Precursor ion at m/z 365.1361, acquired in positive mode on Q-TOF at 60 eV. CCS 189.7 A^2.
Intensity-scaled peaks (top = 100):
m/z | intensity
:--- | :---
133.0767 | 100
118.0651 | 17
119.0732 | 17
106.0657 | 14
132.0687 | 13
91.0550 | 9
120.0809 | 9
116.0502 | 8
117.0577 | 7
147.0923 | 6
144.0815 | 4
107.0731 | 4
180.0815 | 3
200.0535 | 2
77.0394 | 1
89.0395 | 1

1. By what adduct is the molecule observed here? [M+H]+
2. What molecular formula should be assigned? C18H24N2O2S2
3. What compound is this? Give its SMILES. CCCCN1Cc2cccc(NS(=O)(=O)c3ccc(CC)s3)c2C1
